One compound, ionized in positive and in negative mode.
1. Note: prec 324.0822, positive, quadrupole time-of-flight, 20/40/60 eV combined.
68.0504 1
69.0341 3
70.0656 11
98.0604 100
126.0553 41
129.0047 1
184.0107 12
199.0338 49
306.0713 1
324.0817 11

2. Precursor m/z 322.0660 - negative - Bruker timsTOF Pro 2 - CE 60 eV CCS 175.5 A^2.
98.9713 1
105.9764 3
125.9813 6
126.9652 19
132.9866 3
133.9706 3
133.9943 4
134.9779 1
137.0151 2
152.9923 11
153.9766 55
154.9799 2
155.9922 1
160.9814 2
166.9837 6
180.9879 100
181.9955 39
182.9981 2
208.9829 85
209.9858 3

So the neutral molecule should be 323.0749 from 324.0822 as [M+H]+, 323.0733 from 322.0660 as [M-H]-.
{"formula": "C14H14FN3O3S", "fragments": "from the [M+H]+ precursor, 199.0338 C8H8FN2OS+; 184.0107 C7H5FN2OS+; 126.0553 C6H8NO2+; 98.0604 C5H8NO+; 70.0656 C4H8N+", "smiles": "n1c(NC(=O)CN2CCCC2=O)sc2cc(F)cc(OC)c12"}
